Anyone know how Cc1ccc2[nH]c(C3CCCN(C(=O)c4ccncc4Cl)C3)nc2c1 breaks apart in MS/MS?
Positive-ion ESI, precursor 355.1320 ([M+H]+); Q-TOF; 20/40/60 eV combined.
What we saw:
| Product m/z | Abund | ion |
| ----- | ----- | ----- |
| 111.995 | 13 | C5H3ClN+ |
| 139.990 | 21 | C6H3ClNO+ |
| 146.084 | 5 | C9H10N2+ |
| 159.092 | 5 | C10H11N2+ |
| 170.084 | 4 | C11H10N2+ |
| 173.107 | 4 | C11H13N2+ |
| 183.092 | 11 | C12H11N2+ |
| 184.099 | 13 | C12H12N2+ |
| 185.107 | 8 | C12H13N2+ |
| 186.115 | 5 | C12H14N2+ |
| 199.123 | 45 | C13H15N2+ |
| 355.133 | 100 | C19H20ClN4O+ |
CCS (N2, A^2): 181.3
